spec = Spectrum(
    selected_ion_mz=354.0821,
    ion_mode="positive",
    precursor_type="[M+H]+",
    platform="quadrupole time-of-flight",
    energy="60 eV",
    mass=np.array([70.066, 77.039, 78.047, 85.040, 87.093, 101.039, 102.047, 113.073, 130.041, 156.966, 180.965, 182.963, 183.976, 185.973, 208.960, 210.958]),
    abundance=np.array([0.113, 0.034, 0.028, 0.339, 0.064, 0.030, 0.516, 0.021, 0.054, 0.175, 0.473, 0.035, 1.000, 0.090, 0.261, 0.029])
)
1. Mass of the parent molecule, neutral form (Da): 353.0739
2. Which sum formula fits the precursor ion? C15H21BrN3O2+
3. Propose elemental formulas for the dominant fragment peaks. 208.960 C9H6BrO+, 183.976 C7H7BrN+, 180.965 C8H6Br+, 156.966 C6H6Br+, 87.093 C4H11N2+, 85.040 C3H5N2O+, 77.039 C6H5+, 70.066 C4H8N+
4. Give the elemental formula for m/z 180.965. C8H6Br+
5. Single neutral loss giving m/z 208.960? C6H15N3O
6. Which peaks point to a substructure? 77.039 = phenyl; 70.066 = pyrrolinium (proline/pyrrolidine immonium)
7. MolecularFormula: C15H20BrN3O2
8. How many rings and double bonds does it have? 7
9. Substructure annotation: amide; primary amine; benzene ring; pyrrolidine; aryl bromide
10. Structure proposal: CC(=O)NC(CC(=O)N1CCC(N)C1)c1ccc(Br)cc1
